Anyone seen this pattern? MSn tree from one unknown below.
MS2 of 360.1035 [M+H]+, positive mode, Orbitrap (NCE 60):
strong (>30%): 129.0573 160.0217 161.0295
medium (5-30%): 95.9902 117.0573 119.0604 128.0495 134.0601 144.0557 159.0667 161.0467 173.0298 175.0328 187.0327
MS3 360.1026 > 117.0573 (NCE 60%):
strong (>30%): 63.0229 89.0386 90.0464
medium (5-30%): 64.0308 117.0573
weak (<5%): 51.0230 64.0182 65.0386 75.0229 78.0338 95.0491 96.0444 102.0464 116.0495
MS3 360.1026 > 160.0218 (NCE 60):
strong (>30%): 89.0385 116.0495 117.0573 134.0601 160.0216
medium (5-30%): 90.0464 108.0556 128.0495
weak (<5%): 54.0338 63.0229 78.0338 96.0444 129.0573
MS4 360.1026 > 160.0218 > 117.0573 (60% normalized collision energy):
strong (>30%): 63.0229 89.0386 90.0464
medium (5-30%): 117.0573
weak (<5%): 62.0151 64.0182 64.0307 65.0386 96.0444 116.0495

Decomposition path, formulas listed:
C18H14N7S+ -(C9H8N6)-> C9H6NS+
formula	C18H13N7S
smiles	Cn1cc(-c2ccc3nnc(Sc4ccc5ncccc5c4)n3n2)cn1
